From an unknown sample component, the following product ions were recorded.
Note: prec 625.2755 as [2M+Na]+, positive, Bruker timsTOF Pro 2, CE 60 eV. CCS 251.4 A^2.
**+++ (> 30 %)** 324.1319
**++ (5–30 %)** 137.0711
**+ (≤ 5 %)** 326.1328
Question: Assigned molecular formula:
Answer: C16H19N3O3
Question: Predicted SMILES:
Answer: CC(C)n1ccc(C(=O)Nc2cccc(CCC(=O)O)c2)n1
Question: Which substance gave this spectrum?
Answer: 3-{3-[1-(propan-2-yl)-1H-pyrazole-3-amido]phenyl}propanoic acid
